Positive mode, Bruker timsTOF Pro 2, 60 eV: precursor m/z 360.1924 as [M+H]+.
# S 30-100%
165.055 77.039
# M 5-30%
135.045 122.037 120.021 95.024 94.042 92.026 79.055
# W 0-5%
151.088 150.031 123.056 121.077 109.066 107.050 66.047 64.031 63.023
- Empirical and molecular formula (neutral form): C19H25N3O4
- Detected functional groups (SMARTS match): methoxy; secondary amine; benzene ring; pyrazole
- Best-matching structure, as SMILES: CCn1nccc1C1OCCC1CNCc1cc(OC)c2c(c1)OCO2
